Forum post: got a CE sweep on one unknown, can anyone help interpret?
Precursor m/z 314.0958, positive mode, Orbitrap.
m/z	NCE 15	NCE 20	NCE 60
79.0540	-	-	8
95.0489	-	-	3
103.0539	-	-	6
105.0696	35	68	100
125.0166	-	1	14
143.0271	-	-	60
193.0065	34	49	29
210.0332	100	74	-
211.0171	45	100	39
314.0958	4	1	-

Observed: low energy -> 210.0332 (C8H8N3O2S+) base peak; high energy -> 105.0696 (C8H9+) base peak.
Question: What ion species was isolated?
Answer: [M+H]+
Question: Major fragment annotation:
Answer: 210.0332 C8H8N3O2S+, 193.0065 C8H5N2O2S+, 125.0166 C5H5N2S+, 105.0696 C8H9+
Question: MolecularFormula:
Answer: C16H15N3O2S
Question: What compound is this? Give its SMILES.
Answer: Cc1csc2ncc(C(=O)NC(C)c3ccccc3)c(=O)n12
